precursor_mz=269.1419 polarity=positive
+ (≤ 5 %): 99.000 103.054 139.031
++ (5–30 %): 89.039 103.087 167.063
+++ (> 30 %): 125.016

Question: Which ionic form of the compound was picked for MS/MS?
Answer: [M+H]+
Question: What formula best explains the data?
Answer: C14H21ClN2O
Question: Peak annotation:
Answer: 167.063 C10H12Cl+; 125.016 C7H6Cl+; 103.087 C4H11N2O+
Question: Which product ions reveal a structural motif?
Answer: 125.016 = chlorobenzyl
Question: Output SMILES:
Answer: CC(N)C(=O)N(C)C(c1ccccc1Cl)C(C)C
Question: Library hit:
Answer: (2R)-2-amino-N-[1-(2-chlorophenyl)-2-methylpropyl]-N-methylpropanamide
Question: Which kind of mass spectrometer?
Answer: Bruker timsTOF Pro 2
Question: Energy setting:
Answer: stepped 20/40/60 eV
Question: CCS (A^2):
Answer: 158.9
